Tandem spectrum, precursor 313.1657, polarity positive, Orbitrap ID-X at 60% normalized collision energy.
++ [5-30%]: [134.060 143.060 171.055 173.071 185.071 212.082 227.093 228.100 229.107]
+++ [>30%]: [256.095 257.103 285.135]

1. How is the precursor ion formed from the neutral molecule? [M+H]+
2. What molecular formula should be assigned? C17H20N4O2
3. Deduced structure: CCOc1ccc(-n2nc3c(OCC)nnc(C)c3c2C)cc1
